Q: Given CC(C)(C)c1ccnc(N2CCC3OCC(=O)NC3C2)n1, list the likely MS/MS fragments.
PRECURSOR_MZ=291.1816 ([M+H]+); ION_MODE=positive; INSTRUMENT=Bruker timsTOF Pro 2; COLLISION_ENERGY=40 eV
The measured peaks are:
(82.066) 37 C5H8N+
(110.097) 50 C7H12N+
(148.088) 52 C8H10N3+
(149.096) 52
(152.119) 45 C8H14N3+
(164.119) 380 C9H14N3+
(186.103) 207 C11H12N3+
(189.127) 42
(190.134) 98 C11H16N3+
(200.119) 82 C12H14N3+
(201.127) 351
(204.150) 210 C12H18N3+
(214.134) 43 C13H16N3+
(216.150) 999 C13H18N3+
(219.137) 47
(234.161) 181 C13H20N3O+
(261.135) 198 C13H17N4O2+
(275.151) 52 C14H19N4O2+
(276.158) 144 C14H20N4O2+
(291.182) 467 C15H23N4O2+
CCS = 170.4
